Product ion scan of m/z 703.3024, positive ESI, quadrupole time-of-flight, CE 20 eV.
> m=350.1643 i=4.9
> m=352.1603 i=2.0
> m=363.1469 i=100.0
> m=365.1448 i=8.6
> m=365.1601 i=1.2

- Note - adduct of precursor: [2M+Na]+
- Which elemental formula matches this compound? C15H24N4O3S
